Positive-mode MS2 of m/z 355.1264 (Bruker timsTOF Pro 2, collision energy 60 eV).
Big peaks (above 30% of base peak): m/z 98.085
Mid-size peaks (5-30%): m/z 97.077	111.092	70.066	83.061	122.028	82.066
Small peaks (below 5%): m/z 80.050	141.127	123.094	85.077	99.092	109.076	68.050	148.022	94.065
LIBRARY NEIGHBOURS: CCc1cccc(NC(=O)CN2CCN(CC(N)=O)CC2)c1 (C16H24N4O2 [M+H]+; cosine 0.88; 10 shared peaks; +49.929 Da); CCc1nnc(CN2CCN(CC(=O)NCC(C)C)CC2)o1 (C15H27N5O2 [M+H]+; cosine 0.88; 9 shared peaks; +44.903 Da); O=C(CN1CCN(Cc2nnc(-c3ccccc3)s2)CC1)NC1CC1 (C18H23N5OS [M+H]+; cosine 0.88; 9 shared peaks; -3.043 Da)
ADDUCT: [M+H]+
FORMULA: C15H22N4O2S2
FRAGMENTS: 111.092 C6H11N2+, 98.085 C5H10N2+, 97.077 C5H9N2+, 83.061 C4H7N2+, 70.066 C4H8N+
SMILES: CS(=O)(=O)NCCN1CCN(Cc2nc3ccccc3s2)CC1
